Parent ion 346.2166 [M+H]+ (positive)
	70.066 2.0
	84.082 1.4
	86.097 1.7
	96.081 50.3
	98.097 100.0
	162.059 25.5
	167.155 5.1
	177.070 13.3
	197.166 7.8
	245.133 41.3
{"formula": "C16H31N3O3S", "name": "2-[3-(cyclopentylsulfamoyl)piperidin-1-yl]-N,N-diethylacetamide", "smiles": "CCN(CC)C(=O)CN1CCCC(S(=O)(=O)NC2CCCC2)C1", "instrument": "Bruker timsTOF Pro 2", "collision_energy": "40 eV", "ccs": "185.6"}
